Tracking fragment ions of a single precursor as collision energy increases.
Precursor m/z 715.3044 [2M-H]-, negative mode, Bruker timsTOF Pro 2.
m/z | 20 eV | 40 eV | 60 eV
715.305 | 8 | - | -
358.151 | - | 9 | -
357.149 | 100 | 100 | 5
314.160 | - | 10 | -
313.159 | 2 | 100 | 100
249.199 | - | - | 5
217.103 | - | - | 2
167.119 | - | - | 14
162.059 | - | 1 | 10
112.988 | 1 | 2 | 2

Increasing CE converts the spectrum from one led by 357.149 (C16H25N2O5S-) to one led by 313.159 (C15H25N2O3S-).
Question: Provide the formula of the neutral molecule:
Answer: C16H26N2O5S
Question: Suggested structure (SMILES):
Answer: CCC1C(C(=O)O)CCN1S(=O)(=O)C1CN(C(=O)C2CCCC2)C1
Question: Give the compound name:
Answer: 1-[(1-cyclopentanecarbonylazetidin-3-yl)sulfonyl]-2-ethylpyrrolidine-3-carboxylic acid
